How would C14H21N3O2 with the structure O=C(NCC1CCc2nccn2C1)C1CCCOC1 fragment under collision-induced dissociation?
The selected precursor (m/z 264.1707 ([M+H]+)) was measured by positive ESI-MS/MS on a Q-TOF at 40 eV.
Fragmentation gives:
strong (>30%): 135.0923 152.1190 264.1713
medium (5-30%): 81.0450 85.0653 95.0614 119.0607 120.0682 121.0766 123.0922 133.0766 153.1029 178.0978
weak (<5%): 82.0527 83.0618 107.0612 113.0599 164.1181 246.1600
CCS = 161.4
